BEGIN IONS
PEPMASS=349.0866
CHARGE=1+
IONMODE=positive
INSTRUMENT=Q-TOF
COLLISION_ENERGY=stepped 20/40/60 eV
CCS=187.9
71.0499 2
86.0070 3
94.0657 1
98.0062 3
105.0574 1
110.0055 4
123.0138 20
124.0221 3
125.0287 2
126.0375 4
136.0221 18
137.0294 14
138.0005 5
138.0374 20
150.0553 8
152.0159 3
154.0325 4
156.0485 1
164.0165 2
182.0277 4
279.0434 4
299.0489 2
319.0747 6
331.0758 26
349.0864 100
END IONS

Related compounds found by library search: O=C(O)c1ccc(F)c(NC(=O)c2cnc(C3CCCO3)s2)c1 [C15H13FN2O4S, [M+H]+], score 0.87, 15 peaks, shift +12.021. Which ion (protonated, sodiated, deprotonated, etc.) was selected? [M+H]+. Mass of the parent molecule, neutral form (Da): 348.0780. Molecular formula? C16H16N2O5S. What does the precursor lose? H2O (water) to 331.0758. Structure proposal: COc1cc(C(=O)O)ccc1NC(=O)c1cnc(C2CCCO2)s1.
